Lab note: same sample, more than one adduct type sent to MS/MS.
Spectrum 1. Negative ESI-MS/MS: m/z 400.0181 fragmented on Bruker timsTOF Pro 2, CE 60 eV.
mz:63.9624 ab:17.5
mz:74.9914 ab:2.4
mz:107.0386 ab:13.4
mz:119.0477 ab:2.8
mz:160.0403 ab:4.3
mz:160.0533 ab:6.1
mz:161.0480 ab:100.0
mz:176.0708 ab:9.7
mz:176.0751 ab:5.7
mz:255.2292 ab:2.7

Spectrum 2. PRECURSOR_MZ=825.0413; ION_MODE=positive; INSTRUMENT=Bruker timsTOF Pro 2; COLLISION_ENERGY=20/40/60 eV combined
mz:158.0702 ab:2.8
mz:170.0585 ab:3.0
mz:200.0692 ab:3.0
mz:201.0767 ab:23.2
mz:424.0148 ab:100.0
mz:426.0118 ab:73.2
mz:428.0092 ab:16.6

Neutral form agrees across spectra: 401.0254 from 400.0181 as [M-H]-, 401.0260 from 825.0413 as [2M+Na]+.
FORMULA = C17H17Cl2NO4S
FRAGMENTS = from the [M-H]- precursor, 176.0708 C10H10NO2-; 161.0480 C9H7NO2-; 160.0403 C9H6NO2-; 107.0386 C6H5NO-; 63.9624 O2S-
SMILES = COc1ccccc1NC(=O)C(C)S(=O)(=O)Cc1ccc(Cl)cc1Cl
